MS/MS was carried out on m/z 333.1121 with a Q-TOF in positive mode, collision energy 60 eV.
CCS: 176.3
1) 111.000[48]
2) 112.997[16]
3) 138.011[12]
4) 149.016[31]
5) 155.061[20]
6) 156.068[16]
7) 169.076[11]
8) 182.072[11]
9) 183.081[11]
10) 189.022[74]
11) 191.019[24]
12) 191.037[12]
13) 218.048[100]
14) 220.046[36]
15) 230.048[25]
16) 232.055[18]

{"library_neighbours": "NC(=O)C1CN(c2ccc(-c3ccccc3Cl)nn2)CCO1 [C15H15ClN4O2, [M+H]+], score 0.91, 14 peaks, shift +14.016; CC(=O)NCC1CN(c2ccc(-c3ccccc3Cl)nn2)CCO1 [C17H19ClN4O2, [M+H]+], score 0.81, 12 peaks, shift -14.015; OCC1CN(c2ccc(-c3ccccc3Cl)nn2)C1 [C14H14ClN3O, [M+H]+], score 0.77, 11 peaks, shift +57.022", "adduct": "[M+H]+", "formula": "C16H17ClN4O2", "precursor_ion": "C16H18ClN4O2+", "groups": "amide, benzene ring, morpholine, aryl chloride", "smiles": "CNC(=O)C1CN(c2ccc(-c3ccccc3Cl)nn2)CCO1"}
